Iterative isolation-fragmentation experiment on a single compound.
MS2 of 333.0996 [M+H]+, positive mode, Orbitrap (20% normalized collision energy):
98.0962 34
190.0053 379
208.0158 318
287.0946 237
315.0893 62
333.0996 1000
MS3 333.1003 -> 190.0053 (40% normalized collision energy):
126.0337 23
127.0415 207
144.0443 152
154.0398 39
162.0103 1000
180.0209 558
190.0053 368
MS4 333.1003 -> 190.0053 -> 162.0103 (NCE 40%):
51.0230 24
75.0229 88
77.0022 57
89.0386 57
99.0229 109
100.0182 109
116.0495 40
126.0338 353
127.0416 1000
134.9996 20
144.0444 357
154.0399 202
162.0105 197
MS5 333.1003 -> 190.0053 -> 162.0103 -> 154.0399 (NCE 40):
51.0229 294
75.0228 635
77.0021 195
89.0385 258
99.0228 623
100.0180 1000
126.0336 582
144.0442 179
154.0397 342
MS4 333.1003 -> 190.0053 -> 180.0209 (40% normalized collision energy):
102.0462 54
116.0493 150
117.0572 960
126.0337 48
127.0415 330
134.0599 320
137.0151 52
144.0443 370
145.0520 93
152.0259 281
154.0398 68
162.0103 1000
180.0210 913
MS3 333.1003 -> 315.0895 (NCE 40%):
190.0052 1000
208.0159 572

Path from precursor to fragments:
C17H18ClN2O3+ -(C7H13NO2)-> C10H5ClNO+ -(CO)-> C9H5ClN+
C17H18ClN2O3+ -(H2O)-> C17H16ClN2O2+
formula: C17H17ClN2O3
smiles: CC1(C(=O)O)CCCN(C(=O)c2ccc(Cl)c3cccnc23)C1
name: 1-(5-chloroquinoline-8-carbonyl)-3-methylpiperidine-3-carboxylic acid
